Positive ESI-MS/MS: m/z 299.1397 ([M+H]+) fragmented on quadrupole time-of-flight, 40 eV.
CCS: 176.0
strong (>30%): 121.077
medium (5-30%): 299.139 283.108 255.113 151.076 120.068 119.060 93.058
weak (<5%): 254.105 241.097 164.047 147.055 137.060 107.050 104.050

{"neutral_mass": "298.1317", "precursor_ion": "C17H19N2O3+", "formula": "C17H18N2O3", "smiles": "COc1ccc(CC(=O)N2CCc3ccncc32)cc1OC"}
